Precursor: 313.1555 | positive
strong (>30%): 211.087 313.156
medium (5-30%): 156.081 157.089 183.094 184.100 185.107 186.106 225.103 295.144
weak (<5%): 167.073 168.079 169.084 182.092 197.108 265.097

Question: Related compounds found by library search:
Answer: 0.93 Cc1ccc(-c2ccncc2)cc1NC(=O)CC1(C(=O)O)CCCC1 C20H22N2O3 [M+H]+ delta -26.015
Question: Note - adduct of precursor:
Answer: [M+H]+
Question: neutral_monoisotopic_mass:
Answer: 312.1474
Question: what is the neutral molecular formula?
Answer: C18H20N2O3
Question: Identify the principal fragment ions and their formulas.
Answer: 211.087 C13H11N2O+, 185.107 C12H13N2+, 184.100 C12H12N2+, 183.094 C12H11N2+, 156.081 C11H10N+
Question: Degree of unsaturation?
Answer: 10
Question: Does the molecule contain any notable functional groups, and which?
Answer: carboxylic acid, amide, benzene ring, pyridine
Question: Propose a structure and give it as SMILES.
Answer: Cc1ccc(-c2ccncc2)cc1NC(=O)CC(C)(C)C(=O)O
Question: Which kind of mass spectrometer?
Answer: Bruker timsTOF Pro 2
Question: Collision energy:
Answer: stepped 20/40/60 eV
Question: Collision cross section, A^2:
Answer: 182.5
